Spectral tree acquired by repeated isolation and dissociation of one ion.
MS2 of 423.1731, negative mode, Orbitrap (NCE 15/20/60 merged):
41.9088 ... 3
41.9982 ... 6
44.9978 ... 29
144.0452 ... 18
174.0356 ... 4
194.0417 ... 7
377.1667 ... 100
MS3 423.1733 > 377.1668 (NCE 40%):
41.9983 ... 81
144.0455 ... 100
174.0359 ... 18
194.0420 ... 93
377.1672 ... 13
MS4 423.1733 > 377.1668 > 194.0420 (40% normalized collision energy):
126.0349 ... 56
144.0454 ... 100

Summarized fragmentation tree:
C21H25F2N2O5- -(CH2O2)-> C20H23F2N2O3- -(C10H17NO2)-> C10H6F2NO-
Ion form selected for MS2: [M+HCOO]-. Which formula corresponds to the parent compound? C20H24F2N2O3. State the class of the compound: Organoheterocyclic compounds > Quinolines and derivatives > Quinoline carboxamides. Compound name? HPGDS inhibitor 2. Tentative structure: FC(F)Oc1ccc2cc(C(=O)NC3CCC(C(C)(C)O)CC3)cnc2c1.
